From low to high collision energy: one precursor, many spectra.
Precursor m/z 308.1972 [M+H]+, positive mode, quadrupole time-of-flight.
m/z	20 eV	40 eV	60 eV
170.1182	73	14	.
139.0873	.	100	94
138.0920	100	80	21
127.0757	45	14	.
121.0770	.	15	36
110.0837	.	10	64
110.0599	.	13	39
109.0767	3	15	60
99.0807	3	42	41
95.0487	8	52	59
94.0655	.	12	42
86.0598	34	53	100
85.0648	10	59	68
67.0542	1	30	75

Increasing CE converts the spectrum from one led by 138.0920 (C8H12NO+) to one led by 86.0598 (C4H8NO+).
Molecular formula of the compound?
C16H25N3O3
Top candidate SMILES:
c1(C)n[nH]c(C)c1C1COCCN1C(=O)CC1(COC)CC1
